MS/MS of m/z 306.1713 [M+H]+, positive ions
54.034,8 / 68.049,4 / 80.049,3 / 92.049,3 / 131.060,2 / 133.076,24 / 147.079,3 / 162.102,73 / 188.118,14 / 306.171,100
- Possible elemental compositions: C18H19N5 (-0.1 ppm), C14H24FNO5 (+0.6 ppm), C15H28FNS2 (-2.3 ppm), C15H20FN5O (-3.8 ppm), C17H23NO4 (+4.3 ppm); 8 CHNOPSFCl formulas within 5 ppm
- Empirical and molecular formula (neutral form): C18H19N5
- What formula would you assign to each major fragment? 188.118 C11H14N3+; 162.102 C9H12N3+; 133.076 C8H9N2+; 54.034 C3H4N+
- Structure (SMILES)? c1(C2CC2)nc(C)cc(N2CC(n3cnc4ccccc43)C2)n1
- Instrument: Orbitrap ID-X
- CE: stepped or merged NCE 20/45/60
